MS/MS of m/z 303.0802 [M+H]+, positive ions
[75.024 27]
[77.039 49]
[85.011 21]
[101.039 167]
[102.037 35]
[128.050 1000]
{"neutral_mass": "302.0725", "formula": "C15H14N2O3S", "fragments": "128.050 C9H6N+, 102.037 C4H8NS+, 77.039 C6H5+", "rdbe": "10", "groups": "carboxylic acid, amide, thioether, benzene ring, pyridine", "smiles": "O=C(NC1(C(=O)O)CCSC1)c1nccc2ccccc12", "name": "3-(isoquinoline-1-amido)thiolane-3-carboxylic acid", "instrument": "Bruker timsTOF Pro 2", "collision_energy": "60 eV", "ccs": "167.0"}
